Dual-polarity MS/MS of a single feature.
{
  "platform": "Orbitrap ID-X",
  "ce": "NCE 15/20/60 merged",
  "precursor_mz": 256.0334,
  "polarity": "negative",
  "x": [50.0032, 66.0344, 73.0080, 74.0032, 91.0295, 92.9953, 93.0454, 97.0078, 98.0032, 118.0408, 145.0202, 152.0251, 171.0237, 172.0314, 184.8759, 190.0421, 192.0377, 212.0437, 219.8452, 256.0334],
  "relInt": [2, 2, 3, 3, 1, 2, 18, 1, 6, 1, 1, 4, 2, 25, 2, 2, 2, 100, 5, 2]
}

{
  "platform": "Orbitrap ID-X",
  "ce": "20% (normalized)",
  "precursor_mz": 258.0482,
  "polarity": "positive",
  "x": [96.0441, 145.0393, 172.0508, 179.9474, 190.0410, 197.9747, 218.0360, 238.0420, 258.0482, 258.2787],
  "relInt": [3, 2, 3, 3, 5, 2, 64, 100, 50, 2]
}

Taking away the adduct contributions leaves 257.0407 from 256.0334 as [M-H]-, 257.0409 from 258.0482 as [M+H]+.
FORMULA	C10H6F3N3O2
FRAGMENTS	from the [M+H]+ precursor, 238.0420 C10H6F2N3O2+, 218.0360 C10H5FN3O2+, 190.0410 C9H5FN3O+
SMILES	c1(C(=O)O)cnn(-c2ccccn2)c1C(F)(F)F
